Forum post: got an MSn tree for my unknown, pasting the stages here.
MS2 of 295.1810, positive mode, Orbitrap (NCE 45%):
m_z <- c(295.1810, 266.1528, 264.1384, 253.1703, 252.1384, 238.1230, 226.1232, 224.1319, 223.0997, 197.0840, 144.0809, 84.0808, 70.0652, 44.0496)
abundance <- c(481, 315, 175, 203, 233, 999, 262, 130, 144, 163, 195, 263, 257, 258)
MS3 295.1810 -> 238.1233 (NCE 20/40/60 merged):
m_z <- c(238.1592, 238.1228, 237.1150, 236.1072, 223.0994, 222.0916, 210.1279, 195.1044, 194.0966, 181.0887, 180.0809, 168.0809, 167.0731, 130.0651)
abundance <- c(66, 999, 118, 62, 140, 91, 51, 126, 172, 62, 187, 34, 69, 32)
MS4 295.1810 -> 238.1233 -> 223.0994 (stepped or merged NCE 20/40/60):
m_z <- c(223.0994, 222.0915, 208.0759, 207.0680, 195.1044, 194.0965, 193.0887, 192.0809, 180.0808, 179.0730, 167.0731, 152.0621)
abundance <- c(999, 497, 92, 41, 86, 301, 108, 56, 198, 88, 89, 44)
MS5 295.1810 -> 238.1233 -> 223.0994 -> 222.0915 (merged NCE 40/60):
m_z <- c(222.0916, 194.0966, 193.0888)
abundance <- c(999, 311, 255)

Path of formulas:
C19H23N2O+ -(C3H7N)-> C16H16NO+ -(CH3)-> C15H13NO+ -(H)-> C15H12NO+
Question: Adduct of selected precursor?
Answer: [M+H]+
Question: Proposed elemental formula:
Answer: C19H22N2O
Question: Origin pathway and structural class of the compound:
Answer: Alkaloids / Tryptophan alkaloids / Aspidosperma type
Question: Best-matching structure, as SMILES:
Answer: CCC12CCCN3CCc4c(n(c5ccccc45)C(=O)C1)C32
Question: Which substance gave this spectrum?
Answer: eburnamonine
Question: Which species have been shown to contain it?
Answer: Kopsia griffithii, Kopsia pauciflora, Kopsia larutensis and 10 more
